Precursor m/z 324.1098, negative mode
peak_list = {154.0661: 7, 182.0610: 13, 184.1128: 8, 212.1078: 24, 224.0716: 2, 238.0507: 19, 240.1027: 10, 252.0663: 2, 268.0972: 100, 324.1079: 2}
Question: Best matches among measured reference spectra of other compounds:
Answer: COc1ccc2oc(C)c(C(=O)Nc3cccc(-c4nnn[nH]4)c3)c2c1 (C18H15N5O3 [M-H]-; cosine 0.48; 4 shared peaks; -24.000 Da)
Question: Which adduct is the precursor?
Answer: [M-H]-
Question: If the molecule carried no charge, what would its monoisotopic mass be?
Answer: 325.1175
Question: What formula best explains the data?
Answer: C16H15N5O3
Question: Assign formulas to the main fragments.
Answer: 240.1027 C15H14NO2-; 238.0507 C14H8NO3-; 212.1078 C14H14NO-; 184.1128 C13H14N-; 182.0610 C12H8NO-; 154.0661 C11H8N-
Question: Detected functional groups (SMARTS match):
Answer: ketone; benzene ring; pyridine
Question: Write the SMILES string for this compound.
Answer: CC1n2c(=O)c(C(=O)c3nn[nH]n3)c(O)c3cccc(c32)C1(C)C
Question: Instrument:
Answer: Orbitrap ID-X, MSn scans merged into one pseudo-MS2
Question: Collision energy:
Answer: NCE 20/30/40/60 merged
